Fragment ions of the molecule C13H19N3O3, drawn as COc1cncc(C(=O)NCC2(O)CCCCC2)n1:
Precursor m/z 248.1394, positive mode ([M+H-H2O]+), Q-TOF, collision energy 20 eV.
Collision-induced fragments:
# Tall [30-100%]
154.0618 95.0862 137.0349
# Medium [5-30%]
109.0398 248.1400
# Short [0-5%]
166.0623
